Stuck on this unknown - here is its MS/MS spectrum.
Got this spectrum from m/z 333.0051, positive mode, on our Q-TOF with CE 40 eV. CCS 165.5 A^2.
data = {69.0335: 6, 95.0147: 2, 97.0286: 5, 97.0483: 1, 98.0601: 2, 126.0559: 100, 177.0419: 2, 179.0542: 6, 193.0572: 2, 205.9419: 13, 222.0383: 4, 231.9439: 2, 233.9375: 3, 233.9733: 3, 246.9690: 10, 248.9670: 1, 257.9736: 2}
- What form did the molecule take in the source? [M+H]+
- Neutral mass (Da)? 331.9972
- Formula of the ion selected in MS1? C12H12BrF2N2O2+
- Assign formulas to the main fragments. 246.9690 C8H6BrF2N2+, 233.9375 C7H3BrF2NO+, 222.0383 C11H6F2NO2+, 205.9419 C6H3BrF2N+, 179.0542 C10H7F2N+, 126.0559 C6H8NO2+, 97.0286 C5H5O2+, 69.0335 C4H5O+
- Composition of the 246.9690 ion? C8H6BrF2N2+
- The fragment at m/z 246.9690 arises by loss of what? C4H6O2
- Which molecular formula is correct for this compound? C12H11BrF2N2O2
- Rings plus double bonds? 7
- Predicted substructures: amide, benzene ring, aryl fluoride, aryl bromide
- What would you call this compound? N1-(5-bromo-2,4-difluorophenyl)-N'1-methylcyclopropane-1,1-dicarboxamide
- Identify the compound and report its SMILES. CNC(=O)C1(C(=O)Nc2cc(Br)c(F)cc2F)CC1
